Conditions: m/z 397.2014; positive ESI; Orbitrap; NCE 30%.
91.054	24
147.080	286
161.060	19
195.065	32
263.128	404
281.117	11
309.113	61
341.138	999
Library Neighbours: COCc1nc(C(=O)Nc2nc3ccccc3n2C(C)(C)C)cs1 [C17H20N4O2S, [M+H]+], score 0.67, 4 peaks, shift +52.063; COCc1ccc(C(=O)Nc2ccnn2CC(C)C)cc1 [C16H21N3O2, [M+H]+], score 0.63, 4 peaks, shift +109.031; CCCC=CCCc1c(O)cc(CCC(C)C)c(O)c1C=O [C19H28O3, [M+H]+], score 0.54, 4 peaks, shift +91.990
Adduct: [M+H]+
Formula: C24H28O5
Diagnostic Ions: 91.054 = benzyl/tropylium
Smiles: COc1ccc(C=CC(=O)c2c(OC)cc(OC)c(CC=C(C)C)c2OC)cc1
Name: (E)-3-(4-methoxyphenyl)-1-[2,4,6-trimethoxy-3-(3-methylbut-2-enyl)phenyl]prop-2-en-1-one
